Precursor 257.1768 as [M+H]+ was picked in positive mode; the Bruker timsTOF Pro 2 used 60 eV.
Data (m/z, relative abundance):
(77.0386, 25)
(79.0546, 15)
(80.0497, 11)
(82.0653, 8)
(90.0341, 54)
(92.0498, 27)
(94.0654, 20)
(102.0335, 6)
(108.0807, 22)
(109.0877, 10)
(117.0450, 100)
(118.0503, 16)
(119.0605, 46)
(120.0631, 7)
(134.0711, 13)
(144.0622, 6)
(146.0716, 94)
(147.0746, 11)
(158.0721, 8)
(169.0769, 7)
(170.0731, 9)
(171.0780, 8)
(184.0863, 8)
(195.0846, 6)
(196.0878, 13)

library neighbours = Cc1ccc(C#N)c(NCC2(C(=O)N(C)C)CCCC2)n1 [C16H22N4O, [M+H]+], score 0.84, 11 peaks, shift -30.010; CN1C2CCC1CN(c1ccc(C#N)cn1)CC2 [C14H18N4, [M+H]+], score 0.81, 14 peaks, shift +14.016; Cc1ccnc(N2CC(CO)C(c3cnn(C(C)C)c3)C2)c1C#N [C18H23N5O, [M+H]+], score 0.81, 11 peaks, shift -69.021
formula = C15H20N4
precursor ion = C15H21N4+
fragments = 146.0716 C8H8N3+, 119.0605 C7H7N2+, 117.0450 C7H5N2+, 108.0807 C7H10N+, 94.0654 C6H8N+, 92.0498 C6H6N+, 90.0341 C6H4N+, 77.0386 C6H5+
smiles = Cc1ccnc(N2CC3CCN(C)CC3C2)c1C#N
